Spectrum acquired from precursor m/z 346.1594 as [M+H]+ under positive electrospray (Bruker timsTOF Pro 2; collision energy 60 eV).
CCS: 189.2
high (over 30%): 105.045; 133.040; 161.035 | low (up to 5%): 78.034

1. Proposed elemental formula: C18H23N3O2S
2. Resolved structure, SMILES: C1CCN(C(=O)c2ccc3c(c2)[nH]c(=O)n3C2CCCC2)CCS1
